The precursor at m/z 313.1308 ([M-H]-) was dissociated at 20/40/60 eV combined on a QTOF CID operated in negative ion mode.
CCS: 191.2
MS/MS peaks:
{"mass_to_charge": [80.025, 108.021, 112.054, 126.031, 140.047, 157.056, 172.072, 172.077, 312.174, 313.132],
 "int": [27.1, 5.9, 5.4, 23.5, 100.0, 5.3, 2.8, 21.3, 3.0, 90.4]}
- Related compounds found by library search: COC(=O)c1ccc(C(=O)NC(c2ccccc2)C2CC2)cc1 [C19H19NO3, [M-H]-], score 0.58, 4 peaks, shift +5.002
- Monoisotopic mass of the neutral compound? 314.1379
- Determine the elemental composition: C16H18N4O3
- Detected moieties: ester, amide, methoxy, benzene ring
- Structure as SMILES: COC(=O)c1ncn(CC(=O)NC(c2ccccc2)C2CC2)n1
